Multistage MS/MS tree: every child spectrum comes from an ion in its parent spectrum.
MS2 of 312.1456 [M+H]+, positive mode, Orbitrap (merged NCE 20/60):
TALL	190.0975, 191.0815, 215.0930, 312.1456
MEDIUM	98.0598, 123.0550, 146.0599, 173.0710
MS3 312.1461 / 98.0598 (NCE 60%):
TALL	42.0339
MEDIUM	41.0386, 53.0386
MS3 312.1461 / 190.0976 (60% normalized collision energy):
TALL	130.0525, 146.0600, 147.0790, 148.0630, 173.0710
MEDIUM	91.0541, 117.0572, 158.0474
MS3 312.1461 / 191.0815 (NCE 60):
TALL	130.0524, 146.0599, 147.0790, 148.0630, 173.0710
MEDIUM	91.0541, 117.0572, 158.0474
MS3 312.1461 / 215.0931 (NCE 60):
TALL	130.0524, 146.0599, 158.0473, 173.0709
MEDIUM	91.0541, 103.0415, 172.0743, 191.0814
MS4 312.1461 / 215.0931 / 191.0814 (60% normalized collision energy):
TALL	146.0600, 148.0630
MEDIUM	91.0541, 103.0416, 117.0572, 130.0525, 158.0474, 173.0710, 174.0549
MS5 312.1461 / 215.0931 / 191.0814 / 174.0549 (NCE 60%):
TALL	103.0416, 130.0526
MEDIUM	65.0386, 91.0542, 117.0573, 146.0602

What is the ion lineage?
C16H18N5O2+, minus C6H6N2O gives C10H12N3O+
- Neutral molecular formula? C16H17N5O2
- Compound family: Benzodiazines
- Annotation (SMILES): COc1ccc2c(C)nc(Nc3nc(=O)c(C)c(C)[nH]3)nc2c1
